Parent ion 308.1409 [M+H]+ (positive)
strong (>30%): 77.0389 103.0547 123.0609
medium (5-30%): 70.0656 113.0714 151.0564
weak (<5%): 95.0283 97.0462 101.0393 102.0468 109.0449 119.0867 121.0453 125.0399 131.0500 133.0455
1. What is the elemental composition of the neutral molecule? C15H18FN3O3
2. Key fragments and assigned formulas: 123.0609 C8H8F+; 103.0547 C8H7+; 77.0389 C6H5+
3. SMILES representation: NC(=O)N1CCCC1C(=O)NC1CCOc2c(F)cccc21
4. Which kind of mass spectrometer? Bruker timsTOF Pro 2
5. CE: 60 eV
6. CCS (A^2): 264.2
